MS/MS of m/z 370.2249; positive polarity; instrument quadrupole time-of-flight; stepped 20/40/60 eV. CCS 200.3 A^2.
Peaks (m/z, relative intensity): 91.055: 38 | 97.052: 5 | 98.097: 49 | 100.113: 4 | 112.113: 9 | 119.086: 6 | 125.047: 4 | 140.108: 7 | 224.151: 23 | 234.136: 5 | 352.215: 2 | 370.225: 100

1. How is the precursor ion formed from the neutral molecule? [M+H]+
2. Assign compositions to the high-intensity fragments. 234.136 C11H16N5O+; 224.151 C10H18N5O+; 140.108 C8H14NO+; 119.086 C9H11+; 112.113 C7H14N+; 98.097 C6H12N+; 97.052 C3H5N4+; 91.055 C7H7+
3. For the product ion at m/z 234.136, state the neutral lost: C9H12O
4. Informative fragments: 91.055 = benzyl/tropylium
5. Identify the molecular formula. C20H27N5O2
6. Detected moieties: amide, benzene ring
7. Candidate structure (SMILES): CCC(C(=O)Nc1ncn(CC(=O)N2CCCCCC2)n1)c1ccccc1
